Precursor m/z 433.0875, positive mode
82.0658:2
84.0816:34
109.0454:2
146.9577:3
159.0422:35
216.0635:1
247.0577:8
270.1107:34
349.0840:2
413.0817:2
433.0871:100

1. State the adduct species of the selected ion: [M+H]+
2. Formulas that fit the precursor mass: C18H19F3N2O3S2 (+3.0 ppm), C14H15F6N4O3P (+3.8 ppm), C14H18Cl2N8O4 (-6.0 ppm); 325 CHNOPSFCl formulas within 10 ppm
3. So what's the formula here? C18H19F3N2O3S2
4. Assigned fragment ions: 270.1107 C14H15F3NO+; 84.0816 C5H10N+
5. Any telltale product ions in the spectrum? 84.0816 = tetrahydropyridinium (piperidine type)
6. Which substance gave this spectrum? N-(1-{2-[3-(trifluoromethyl)phenyl]acetyl}piperidin-4-yl)thiophene-2-sulfonamide
7. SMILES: O=C(Cc1cccc(C(F)(F)F)c1)N1CCC(NS(=O)(=O)c2cccs2)CC1
8. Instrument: Bruker timsTOF Pro 2
9. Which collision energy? 20/40/60 eV combined
10. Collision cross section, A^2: 192.2
